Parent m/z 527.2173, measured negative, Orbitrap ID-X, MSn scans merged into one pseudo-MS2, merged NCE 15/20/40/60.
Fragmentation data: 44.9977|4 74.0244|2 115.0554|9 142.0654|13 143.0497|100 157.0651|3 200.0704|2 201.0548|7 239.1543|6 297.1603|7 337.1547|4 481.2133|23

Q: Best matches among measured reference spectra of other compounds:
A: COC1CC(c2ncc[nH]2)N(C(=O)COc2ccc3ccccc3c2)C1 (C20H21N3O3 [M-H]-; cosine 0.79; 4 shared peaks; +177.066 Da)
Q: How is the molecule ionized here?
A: [M+HCOO]-
Q: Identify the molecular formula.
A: C30H30N2O4
Q: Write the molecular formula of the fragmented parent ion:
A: C31H31N2O6-
Q: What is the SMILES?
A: O=C(COc1ccc2ccccc2c1)NC1CCCCC1NC(=O)COc1ccc2ccccc2c1
